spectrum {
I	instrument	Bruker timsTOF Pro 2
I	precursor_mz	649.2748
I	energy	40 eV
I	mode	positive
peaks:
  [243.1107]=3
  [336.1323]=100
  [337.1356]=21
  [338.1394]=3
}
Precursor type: [2M+Na]+
Anyone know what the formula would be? C17H19N3O3
SMILES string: O=C(NC1CC(=O)N(CCOc2ccccc2)C1)c1ccc[nH]1
Structure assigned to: N-[5-oxo-1-(2-phenoxyethyl)pyrrolidin-3-yl]-1H-pyrrole-2-carboxamide
